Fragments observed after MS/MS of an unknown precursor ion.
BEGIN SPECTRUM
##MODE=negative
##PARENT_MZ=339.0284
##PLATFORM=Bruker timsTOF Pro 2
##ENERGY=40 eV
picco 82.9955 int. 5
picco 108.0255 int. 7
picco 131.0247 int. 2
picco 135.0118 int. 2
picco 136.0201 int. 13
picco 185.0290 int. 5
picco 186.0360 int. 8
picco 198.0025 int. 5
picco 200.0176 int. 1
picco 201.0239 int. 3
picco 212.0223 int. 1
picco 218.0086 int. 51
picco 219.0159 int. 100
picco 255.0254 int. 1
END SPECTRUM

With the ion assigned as [M-H]-, the free molecule has mass 339.0284 + 1.0073 = 340.0357.
Neutral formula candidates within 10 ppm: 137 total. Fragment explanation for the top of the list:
C9H16F3O6PS -0.2 ppm, 100%
C12H7F3N6OS +0.8 ppm, 100%
C14H13FN2O3S2 +1.5 ppm, 100%
C13H12N2O7S -2.5 ppm, 100%
Coverage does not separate C14H13FN2O3S2 from C13H12N2O7S; the formula is C14H13FN2O3S2 (+1.5 ppm, RDBE 9).
Consistent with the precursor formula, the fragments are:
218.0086 C11H5FNOS-, loss of C3H7NO2S
198.0025 C8H5FNO2S-, loss of C6H7NOS
136.0201 C7H3FNO-, loss of C7H9NO2S2
108.0255 C6H3FN-, loss of C8H9NO3S2
82.9955 C4H3S-, loss of C10H9FN2O3S
Note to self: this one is O=S(=O)(NC1CC1)c1cc(NC(=O)c2ccsc2)ccc1F, C14H13FN2O3S2.
